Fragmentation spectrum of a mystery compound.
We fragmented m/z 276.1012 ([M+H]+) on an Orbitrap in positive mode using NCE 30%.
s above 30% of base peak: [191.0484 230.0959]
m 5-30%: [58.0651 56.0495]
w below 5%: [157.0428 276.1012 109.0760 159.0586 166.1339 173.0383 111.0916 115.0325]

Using [M+H]+, the arithmetic 276.1012 - 1.0073 gives 275.0939 Da for M.
Neutral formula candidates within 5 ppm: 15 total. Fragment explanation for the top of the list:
C10H17N3O4S -0.2 ppm, 99%
C8H11F2N7O2 -1.1 ppm, 96%
C11H10FN7O +3.0 ppm, 63%
In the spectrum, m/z 157.0428 is attributed to C6H9N2OS+ from C10H17N3O4S, which C8H11F2N7O2 cannot reproduce.
We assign C10H17N3O4S, which fits the MS/MS peaks best (-0.2 ppm; RDBE = 4).
Subformula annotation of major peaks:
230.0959 C9H16N3O2S+, loss of formic acid (or H2O + CO) (CH2O2)
157.0428 C6H9N2OS+, loss of C4H9NO3
58.0651 C3H8N+, loss of C7H10N2O4S
56.0495 C3H6N+, loss of C7H12N2O4S
Fragmentation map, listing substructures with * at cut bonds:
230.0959 *C(C)N(C)S(=O)(=O)c1cn(CC)c(C)n1
58.0651 *C(C)N(*)C
56.0495 *C(C)N(*)C
This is (2S)-2-(N-methyl-1-ethyl-2-methyl-1H-imidazole-4-sulfonamido)propanoic acid (C10H17N3O4S): CCn1cc(S(=O)(=O)N(C)C(C)C(=O)O)nc1C
